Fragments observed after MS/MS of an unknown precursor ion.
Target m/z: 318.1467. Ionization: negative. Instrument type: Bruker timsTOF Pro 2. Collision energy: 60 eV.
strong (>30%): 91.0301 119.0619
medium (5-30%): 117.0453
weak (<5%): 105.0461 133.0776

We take [M-H]-, so the intact neutral weighs 318.1467 + 1.0073 = 319.1540 Da.
Against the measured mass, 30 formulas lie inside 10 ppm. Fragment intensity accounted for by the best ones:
C17H17N7 -1.8 ppm, 100%
C16H21N3O4 +2.4 ppm, 100%
C16H22ClN5 -7.5 ppm, 100%
While C16H21N3O4 and C17H17N7 explain an equal share of the peaks, the assignment goes to C16H21N3O4 (+2.4 ppm, RDBE 8).
Assigned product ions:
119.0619 C7H7N2-, loss of C9H13NO4
117.0453 C7H5N2-, loss of C9H15NO4
91.0301 C5H3N2-, loss of C11H17NO4
Fragment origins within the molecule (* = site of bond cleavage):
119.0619 *c1ccnc(C2CC2)n1
117.0453 *c1ccnc(C2CC2)n1
ID: O=C(O)CCN(C(=O)c1ccnc(C2CC2)n1)C1CCOCC1  FORMULA: C16H21N3O4
